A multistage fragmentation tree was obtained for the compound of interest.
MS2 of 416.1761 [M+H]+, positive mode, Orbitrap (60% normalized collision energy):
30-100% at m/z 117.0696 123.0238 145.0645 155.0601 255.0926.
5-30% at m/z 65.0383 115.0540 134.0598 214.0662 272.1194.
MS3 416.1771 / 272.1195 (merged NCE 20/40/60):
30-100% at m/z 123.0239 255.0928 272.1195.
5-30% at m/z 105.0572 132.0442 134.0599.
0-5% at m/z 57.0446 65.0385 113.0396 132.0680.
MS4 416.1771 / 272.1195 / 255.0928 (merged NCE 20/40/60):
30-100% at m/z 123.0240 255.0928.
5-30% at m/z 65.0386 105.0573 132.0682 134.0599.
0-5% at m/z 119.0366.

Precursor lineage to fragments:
C25H23FN3O2+, minus C10H8O gives C15H15FN3O+, minus H3N gives C15H12FN2O+
Question: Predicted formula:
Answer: C25H22FN3O2
Question: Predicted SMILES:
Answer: CC(=NNC(=O)C1CC1c1ccccc1)c1cccc(NC(=O)c2ccccc2F)c1
